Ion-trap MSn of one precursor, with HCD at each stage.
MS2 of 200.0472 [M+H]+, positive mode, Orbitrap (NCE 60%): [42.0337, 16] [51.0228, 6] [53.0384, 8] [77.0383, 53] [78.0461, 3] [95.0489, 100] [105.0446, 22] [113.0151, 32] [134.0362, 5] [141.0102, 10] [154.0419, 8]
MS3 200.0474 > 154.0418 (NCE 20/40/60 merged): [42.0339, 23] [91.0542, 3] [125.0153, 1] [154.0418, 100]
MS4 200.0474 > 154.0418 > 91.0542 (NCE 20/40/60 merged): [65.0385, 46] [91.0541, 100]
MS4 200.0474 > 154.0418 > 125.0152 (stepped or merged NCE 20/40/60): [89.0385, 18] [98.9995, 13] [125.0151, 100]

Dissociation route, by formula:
C9H11ClNO2+ -(CH2O2)-> C8H9ClN+ -(CH2ClN)-> C7H7+
C9H11ClNO2+ -(CH2O2)-> C8H9ClN+ -(CH3N)-> C7H6Cl+
1. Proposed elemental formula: C9H10ClNO2
2. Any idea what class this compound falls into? Carboxylic acids and derivatives
3. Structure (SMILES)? CNC(C(=O)O)c1ccccc1Cl
